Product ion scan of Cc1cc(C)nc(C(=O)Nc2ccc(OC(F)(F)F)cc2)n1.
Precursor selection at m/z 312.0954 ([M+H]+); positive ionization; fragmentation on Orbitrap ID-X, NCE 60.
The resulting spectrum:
[42.034, 3]; [66.033, 13]; [67.029, 16]
[80.049, 4]; [107.060, 13]; [125.070, 100]
[294.085, 5]
